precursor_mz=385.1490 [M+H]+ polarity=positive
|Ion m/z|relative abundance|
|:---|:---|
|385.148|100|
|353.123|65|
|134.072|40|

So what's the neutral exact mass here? 384.1409. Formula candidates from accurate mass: C13H29N4O3PS2 (-0.4 ppm), C17H19F3N4O3 (+2.1 ppm), C16H23F3O7 (+5.6 ppm), C14H23F3N4O3S (-6.7 ppm), C22H19F3N2O (-8.4 ppm); 120 CHNOPSFCl formulas within 10 ppm. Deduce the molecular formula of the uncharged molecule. C17H19F3N4O3. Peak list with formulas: 353.123 C16H16F3N4O2+. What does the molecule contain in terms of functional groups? amide, methoxy, benzene ring, trifluoromethyl. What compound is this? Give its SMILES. COCc1nc2n(n1)CC(NC(=O)c1cccc(OCC(F)(F)F)c1)CC2. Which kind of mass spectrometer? Bruker timsTOF Pro 2. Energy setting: 20 eV. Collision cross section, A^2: 193.3.
